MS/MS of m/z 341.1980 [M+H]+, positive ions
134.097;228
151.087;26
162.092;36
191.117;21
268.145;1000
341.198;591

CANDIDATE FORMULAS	C16H33FO2S2 (+0.4 ppm), C13H30Cl2N6 (-0.5 ppm), C19H24N4O2 (+2.3 ppm), C15H29FO7 (+2.9 ppm); 37 CHNOPSFCl formulas within 10 ppm
FORMULA	C19H24N4O2
FRAGMENTS	268.145 C16H18N3O+, 162.092 C10H12NO+, 134.097 C9H12N+
SMILES	CCOc1ncnc2c1CN(C(C(=O)N(C)C)c1ccccc1)CC2
INSTRUMENT	Bruker timsTOF Pro 2
COLLISION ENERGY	20 eV
CCS	180.6
